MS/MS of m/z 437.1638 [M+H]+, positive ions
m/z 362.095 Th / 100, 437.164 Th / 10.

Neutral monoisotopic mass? 436.1569. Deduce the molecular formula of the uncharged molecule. C23H24N4O3S. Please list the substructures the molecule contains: amide; methoxy; thioether; benzene ring; indole; pyrimidine. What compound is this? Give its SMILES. COCCNC(=O)CSc1nc2c([nH]c3ccccc32)c(=O)n1-c1cccc(C)c1C. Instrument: Orbitrap ID-X. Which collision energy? NCE 15.
